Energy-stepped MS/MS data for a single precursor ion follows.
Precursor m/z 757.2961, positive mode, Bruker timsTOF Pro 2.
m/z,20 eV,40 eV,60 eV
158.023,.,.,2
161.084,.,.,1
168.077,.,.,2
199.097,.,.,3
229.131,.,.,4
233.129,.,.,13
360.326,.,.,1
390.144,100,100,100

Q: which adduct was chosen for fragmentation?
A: [2M+Na]+
Q: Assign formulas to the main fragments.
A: 233.129 C13H17N2O2+
Q: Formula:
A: C20H21N3O4
Q: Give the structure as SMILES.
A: Cc1cc(C)c(NC(=O)CN(C)C(=O)c2cc(-c3ccco3)on2)c(C)c1
